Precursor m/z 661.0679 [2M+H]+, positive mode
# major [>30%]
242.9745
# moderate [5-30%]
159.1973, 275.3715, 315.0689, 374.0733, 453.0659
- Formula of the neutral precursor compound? C10H10F4N2O4S
- Precursor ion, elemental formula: C20H21F8N4O8S2+
- Instrument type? Bruker timsTOF Pro 2
- Energy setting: 60 eV
- Collision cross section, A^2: 216.7
